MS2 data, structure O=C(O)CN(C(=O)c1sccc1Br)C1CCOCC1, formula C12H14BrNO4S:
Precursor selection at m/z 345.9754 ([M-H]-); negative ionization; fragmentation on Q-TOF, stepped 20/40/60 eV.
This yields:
78.9195 100 Br-
160.9063 19 C4H2BrS-
184.0610 8 C8H10NO4-
345.9762 29 C12H13BrNO4S-
Ion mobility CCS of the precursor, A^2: 168.4
